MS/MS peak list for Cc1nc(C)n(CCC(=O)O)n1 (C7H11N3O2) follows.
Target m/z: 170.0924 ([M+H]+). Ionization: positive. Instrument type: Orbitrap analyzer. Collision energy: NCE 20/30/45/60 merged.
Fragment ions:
[42.0337, 0.082], [45.0333, 0.022] <C2H5O+>, [57.0444, 0.162], [73.0280, 0.034] <C3H5O2+>, [98.0709, 0.857] <C4H8N3+>, [170.0925, 1.000] <C7H12N3O2+>
